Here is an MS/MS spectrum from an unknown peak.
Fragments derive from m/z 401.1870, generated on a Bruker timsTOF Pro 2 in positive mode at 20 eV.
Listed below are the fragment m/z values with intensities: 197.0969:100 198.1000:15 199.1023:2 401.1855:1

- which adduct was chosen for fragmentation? [M+H]+
- What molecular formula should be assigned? C25H24N2O3
- Which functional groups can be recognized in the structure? amide, lactam, methoxy, benzene ring
- Elucidated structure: COc1cccc(C(NC(=O)c2ccc3c(c2)CCC(=O)N3C)c2ccccc2)c1
